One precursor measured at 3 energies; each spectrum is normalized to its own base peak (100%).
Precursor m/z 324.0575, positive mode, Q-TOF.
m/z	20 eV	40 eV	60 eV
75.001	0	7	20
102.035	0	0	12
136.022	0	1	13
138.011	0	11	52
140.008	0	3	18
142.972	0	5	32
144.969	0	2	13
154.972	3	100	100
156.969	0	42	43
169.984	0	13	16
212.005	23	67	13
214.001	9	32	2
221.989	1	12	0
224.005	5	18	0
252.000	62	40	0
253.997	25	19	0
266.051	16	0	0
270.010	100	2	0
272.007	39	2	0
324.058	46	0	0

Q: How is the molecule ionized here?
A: [M+H]+
Q: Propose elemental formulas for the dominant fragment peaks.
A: 270.010 C10H9ClN3O2S+, 266.051 C12H13ClN3S+, 252.000 C10H7ClN3OS+, 224.005 C9H7ClN3S+, 221.989 C9H5ClN3S+, 212.005 C8H7ClN3S+
Q: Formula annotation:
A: C14H14ClN3O2S
Q: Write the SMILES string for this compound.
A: C(OCC(=O)Nc1nsc(-c2ccccc2Cl)n1)C1CC1
